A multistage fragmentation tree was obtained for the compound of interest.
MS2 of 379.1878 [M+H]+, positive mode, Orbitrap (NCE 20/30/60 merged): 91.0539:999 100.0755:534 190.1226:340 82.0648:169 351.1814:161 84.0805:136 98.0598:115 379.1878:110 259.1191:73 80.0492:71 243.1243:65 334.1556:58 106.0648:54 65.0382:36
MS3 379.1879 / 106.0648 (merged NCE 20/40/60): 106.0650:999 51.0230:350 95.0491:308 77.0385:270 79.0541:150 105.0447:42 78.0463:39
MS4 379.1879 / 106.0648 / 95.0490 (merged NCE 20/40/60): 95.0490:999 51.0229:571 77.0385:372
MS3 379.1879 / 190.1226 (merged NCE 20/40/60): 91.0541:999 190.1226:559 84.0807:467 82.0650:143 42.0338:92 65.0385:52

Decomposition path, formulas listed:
C20H23N6O2+, minus C13H15N5O2 gives C7H8N+
C20H23N6O2+, minus C8H7N5O gives C12H16NO+
- What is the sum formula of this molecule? C20H22N6O2
- Proposed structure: c1cccc(COC2CCN(CC(=O)Nc3cccc(-c4nn[nH]n4)c3)C2)c1
